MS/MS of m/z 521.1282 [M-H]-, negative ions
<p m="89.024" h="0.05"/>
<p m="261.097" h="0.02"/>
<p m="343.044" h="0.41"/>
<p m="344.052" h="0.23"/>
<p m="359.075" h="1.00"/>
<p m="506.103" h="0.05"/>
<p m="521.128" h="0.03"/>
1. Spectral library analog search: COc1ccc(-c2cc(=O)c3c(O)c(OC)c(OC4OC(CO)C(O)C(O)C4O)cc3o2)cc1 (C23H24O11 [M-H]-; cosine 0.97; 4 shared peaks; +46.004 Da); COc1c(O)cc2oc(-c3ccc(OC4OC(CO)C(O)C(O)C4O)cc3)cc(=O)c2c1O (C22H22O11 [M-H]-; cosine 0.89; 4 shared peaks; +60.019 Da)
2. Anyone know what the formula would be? C24H26O13
3. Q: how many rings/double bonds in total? 12
4. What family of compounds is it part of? Isoflavonoid O-glycosides
5. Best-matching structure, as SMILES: COc1cc(OC)c(-c2coc3cc(OC4OC(CO)C(O)C(O)C4O)c(OC)c(O)c3c2=O)cc1O
6. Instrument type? Orbitrap ID-X
7. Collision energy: NCE 30%
